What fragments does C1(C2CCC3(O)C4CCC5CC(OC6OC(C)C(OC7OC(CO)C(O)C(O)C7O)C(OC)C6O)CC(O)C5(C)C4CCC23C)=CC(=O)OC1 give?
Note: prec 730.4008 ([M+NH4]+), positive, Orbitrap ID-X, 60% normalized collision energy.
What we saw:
81.0697 = 29 = C6H9+
85.0282 = 39 = C4H5O2+
85.0646 = 55 = C5H9O+
87.0438 = 80 = C4H7O2+
93.0697 = 35 = C7H9+
105.0696 = 35 = C8H9+
107.0853 = 26 = C8H11+
119.0855 = 41 = C9H11+
133.1012 = 42 = C10H13+
147.1170 = 26 = C11H15+
159.1169 = 32 = C12H15+
175.1485 = 100 = C13H19+
